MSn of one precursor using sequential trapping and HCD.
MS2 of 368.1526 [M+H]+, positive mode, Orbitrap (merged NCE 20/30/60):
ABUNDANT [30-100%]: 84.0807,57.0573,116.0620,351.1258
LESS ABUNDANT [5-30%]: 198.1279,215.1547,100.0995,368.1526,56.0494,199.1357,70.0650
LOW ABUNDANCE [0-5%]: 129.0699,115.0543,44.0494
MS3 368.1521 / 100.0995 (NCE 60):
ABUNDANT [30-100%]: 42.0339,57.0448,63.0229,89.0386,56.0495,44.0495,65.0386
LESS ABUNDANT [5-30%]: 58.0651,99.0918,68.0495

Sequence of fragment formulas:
C21H23ClN3O+, minus C16H11ClNO gives C5H12N2+
1. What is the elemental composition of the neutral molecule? C21H22ClN3O
2. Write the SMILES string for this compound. N#Cc1ccc(OC2c3ccccc3CC2N2CCCC(N)C2)c(Cl)c1
